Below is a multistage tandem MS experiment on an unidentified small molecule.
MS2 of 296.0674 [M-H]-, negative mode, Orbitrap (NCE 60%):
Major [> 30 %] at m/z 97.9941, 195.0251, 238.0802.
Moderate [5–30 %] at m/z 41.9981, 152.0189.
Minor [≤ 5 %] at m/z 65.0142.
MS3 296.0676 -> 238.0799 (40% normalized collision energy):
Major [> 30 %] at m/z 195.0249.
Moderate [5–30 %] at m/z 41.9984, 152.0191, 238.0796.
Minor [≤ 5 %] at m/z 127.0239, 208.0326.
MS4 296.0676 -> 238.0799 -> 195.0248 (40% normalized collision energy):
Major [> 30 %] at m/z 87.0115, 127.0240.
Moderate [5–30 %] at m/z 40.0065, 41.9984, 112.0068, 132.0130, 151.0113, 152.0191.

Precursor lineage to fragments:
C13H12F2N3OS- -(C2H2S)-> C11H10F2N3O-
FORMULA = C13H13F2N3OS
SMILES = CCCNc1c(F)cc(C(=O)Nc2nccs2)cc1F
